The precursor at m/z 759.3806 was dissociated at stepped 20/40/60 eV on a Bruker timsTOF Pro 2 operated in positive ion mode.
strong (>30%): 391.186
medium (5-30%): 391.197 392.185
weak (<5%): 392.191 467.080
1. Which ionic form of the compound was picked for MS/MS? [2M+Na]+
2. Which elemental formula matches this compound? C19H24N6O2
3. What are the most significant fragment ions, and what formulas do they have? 391.186 C19H24N6NaO2+
